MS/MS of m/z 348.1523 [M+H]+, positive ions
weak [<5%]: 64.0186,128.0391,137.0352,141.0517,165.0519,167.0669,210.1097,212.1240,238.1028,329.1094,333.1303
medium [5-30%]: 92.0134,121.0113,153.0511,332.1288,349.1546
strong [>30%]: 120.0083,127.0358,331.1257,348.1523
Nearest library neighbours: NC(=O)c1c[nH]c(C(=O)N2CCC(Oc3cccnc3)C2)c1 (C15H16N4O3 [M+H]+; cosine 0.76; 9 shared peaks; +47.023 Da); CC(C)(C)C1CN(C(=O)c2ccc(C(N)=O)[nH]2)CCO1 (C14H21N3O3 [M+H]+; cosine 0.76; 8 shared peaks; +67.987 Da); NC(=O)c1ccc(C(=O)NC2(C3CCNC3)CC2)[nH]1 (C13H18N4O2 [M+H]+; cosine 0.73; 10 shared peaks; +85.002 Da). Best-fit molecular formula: C18H19F2N3O2. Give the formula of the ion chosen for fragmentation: C18H20F2N3O2+. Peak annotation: 331.1257 C18H17F2N2O2+, 153.0511 C9H7F2+, 127.0358 C7H5F2+, 120.0083 C6H2NO2+, 92.0134 C5H2NO+. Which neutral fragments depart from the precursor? H3N (ammonia) to 331.1257. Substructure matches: amide, benzene ring, piperidine, aryl fluoride. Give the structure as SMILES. NC(=O)c1cc(C(=O)N2CCC(Cc3ccc(F)c(F)c3)CC2)c[nH]1. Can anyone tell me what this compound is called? 4-{4-[(3,4-difluorophenyl)methyl]piperidine-1-carbonyl}-1H-pyrrole-2-carboxamide. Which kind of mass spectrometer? Bruker timsTOF Pro 2. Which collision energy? 20/40/60 eV combined. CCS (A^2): 189.4.
